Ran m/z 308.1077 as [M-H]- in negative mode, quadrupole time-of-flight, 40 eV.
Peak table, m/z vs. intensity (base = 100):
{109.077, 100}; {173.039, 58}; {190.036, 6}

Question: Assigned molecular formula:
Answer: C14H19N3O3S
Question: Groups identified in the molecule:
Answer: alcohol, aniline nitrogen, sulfonamide, benzene ring, imidazole
Question: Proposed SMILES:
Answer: Cc1ccc(CO)cc1NS(=O)(=O)c1cn(C(C)C)cn1
Question: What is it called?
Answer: N-[5-(hydroxymethyl)-2-methylphenyl]-1-(propan-2-yl)-1H-imidazole-4-sulfonamide
